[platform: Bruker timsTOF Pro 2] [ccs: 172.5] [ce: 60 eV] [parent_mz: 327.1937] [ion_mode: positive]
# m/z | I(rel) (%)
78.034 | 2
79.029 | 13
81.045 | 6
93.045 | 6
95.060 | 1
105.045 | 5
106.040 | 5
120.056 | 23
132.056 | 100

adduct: [M+H]+
neutral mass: 326.1855
precursor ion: C17H23N6O+
fragments: 132.056 C7H6N3+, 120.056 C6H6N3+, 105.045 C6H5N2+, 93.045 C5H5N2+, 81.045 C4H5N2+, 79.029 C4H3N2+
formula: C17H22N6O
rdbe: 10
groups: secondary amine, imidazole, pyrazole
smiles: CC(C)n1nccc1C1OCCC1NCc1cnc2cnccn12
